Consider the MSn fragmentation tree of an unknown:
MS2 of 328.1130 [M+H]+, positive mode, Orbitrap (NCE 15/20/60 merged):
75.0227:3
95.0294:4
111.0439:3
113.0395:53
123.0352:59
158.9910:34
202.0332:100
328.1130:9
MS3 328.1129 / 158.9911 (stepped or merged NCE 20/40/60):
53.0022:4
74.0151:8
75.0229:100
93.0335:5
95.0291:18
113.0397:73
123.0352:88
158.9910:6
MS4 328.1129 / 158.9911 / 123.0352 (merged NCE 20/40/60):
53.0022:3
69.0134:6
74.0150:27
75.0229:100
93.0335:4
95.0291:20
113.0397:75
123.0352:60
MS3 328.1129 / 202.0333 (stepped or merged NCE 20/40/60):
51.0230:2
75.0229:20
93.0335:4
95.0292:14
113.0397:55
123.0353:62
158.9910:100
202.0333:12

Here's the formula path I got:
C14H19FN3O3S+, minus C8H15N3O gives C6H4FO2S+
C14H19FN3O3S+, minus C6H10N2O gives C8H9FNO2S+
Question: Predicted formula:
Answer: C14H18FN3O3S
Question: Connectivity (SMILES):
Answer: CN(Cc1noc(C(C)(C)C)n1)S(=O)(=O)c1ccc(F)cc1
